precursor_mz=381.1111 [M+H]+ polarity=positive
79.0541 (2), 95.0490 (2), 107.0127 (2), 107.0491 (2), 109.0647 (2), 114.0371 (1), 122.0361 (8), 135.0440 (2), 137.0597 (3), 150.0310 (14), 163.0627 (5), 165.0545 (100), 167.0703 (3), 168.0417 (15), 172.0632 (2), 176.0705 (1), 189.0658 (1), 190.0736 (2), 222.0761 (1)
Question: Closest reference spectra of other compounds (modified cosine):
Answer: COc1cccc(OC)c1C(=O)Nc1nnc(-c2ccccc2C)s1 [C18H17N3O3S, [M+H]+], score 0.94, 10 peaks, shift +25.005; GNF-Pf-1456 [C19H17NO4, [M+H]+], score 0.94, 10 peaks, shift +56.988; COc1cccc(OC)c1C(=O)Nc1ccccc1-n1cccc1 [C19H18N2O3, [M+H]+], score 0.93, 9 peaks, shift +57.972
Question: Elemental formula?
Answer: C17H20N2O6S
Question: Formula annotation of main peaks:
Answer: 165.0545 C9H9O3+; 163.0627 C9H9NO2+; 150.0310 C8H6O3+; 122.0361 C7H6O2+
Question: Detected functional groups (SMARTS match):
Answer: carboxylic acid, amide, lactam, methoxy, thioether, benzene ring
Question: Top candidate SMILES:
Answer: COc1cccc(OC)c1C(=O)NC1C(=O)N2C1SC(C)(C)C2C(=O)O
Question: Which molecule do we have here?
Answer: methicillin
Question: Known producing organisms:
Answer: Tanacetum argenteum
Question: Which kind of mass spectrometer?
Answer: Orbitrap ID-X
Question: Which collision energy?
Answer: NCE 60%
